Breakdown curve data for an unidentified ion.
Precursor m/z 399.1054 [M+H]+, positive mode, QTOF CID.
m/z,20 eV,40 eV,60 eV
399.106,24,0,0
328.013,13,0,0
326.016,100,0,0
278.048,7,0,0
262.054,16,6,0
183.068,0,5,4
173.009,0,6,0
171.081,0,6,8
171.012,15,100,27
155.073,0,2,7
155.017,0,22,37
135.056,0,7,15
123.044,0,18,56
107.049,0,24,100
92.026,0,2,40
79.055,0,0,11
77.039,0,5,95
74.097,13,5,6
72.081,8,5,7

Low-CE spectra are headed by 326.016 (C13H12NO5S2+); high-CE spectra are headed by 107.049 (C7H7O+).
- Molecular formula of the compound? C17H22N2O5S2
- Predicted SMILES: CCN(CC)S(=O)(=O)c1ccc(NS(=O)(=O)c2ccc(OC)cc2)cc1
